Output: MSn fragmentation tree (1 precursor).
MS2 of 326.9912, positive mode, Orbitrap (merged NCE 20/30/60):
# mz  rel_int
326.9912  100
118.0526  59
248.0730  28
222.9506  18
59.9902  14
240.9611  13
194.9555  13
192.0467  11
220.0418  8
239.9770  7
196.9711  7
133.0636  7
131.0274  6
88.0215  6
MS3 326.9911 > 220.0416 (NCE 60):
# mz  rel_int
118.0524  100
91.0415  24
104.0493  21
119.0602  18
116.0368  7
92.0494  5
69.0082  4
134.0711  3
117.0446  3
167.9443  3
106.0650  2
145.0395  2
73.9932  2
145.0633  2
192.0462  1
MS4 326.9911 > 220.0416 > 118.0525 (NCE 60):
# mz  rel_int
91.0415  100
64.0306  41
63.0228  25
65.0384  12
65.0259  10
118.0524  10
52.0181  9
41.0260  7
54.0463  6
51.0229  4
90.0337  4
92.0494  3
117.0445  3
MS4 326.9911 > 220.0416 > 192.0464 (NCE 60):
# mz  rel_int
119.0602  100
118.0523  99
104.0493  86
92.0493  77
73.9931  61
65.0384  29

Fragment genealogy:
C11H12BrN4OS+ -(C2H4Br)-> C9H8N4OS+ -(CO)-> C8H8N4S+
So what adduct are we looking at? [M+H]+
Neutral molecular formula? C11H11BrN4OS
SMILES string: CCSc1nc(=O)c(-c2cc(Br)ccc2N)n[nH]1
